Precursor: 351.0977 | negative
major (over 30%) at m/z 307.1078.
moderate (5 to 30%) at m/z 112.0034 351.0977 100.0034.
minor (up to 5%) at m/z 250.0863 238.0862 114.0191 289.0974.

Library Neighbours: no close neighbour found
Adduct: [M-H]-
Neutral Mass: 352.1059
Formula: C19H16N2O5
Fragments: 307.1078 C18H15N2O3-, 250.0863 C16H12NO2-, 100.0034 C3H2NO3-
Rdbe: 13
Class: Amino acids, peptides, and analogues
Smiles: Cc1nc(C(=O)NCC(=O)O)c(O)c2ccc(Oc3ccccc3)cc12
Name: Roxadustat
Instrument: Orbitrap ID-X
Collision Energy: NCE 20
